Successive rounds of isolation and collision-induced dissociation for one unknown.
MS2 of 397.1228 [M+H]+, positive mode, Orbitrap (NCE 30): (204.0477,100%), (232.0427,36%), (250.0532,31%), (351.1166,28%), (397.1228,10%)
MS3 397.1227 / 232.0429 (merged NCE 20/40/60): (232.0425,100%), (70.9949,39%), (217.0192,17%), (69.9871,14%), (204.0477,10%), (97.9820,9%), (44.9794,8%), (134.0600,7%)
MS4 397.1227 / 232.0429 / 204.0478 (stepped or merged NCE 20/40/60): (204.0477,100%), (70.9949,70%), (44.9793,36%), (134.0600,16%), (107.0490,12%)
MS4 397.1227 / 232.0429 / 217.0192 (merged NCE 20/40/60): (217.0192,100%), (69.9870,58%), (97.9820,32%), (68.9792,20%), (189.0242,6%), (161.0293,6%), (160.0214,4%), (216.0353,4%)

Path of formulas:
C21H21N2O4S+, minus C9H11NO2 gives C12H10NO2S+, minus CO gives C11H10NOS+
C21H21N2O4S+, minus C9H11NO2 gives C12H10NO2S+, minus CH3 gives C11H7NO2S+
Formula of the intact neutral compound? C21H20N2O4S
What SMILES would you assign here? COc1ccccc1-c1nc(CC(=O)NC(Cc2ccccc2)C(=O)O)cs1
